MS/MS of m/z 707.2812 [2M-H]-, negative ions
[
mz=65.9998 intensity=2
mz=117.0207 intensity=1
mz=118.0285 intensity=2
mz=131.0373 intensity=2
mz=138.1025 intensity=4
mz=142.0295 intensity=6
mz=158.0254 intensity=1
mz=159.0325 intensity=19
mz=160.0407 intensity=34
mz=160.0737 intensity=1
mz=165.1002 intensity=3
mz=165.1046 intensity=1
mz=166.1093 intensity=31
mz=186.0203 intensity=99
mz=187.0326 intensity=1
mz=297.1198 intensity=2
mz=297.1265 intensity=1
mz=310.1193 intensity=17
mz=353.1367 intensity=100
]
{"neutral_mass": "354.1440", "formula": "C17H18N6O3", "precursor_ion": "C34H35N12O6-", "smiles": "O=C(c1cc(-c2cccc(O)c2)on1)N1CCC(Cc2nnn[nH]2)CC1", "instrument": "Bruker timsTOF Pro 2", "collision_energy": "60 eV", "ccs": "238.1"}
